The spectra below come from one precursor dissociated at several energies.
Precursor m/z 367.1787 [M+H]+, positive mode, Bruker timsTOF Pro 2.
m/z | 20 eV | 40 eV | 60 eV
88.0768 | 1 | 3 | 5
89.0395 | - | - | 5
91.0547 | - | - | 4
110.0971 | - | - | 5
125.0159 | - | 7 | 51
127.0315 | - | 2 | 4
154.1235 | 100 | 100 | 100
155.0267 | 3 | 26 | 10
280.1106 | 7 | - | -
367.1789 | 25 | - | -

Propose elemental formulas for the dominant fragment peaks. 155.0267 C8H8ClO+, 154.1235 C9H16NO+, 125.0159 C7H6Cl+
Best-fit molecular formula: C19H27ClN2O3
Any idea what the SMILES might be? COc1cccc(Cl)c1CNC(=O)CC1(N2CCOCC2)CCCC1
Name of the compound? N-[(2-chloro-6-methoxyphenyl)methyl]-2-[1-(morpholin-4-yl)cyclopentyl]acetamide
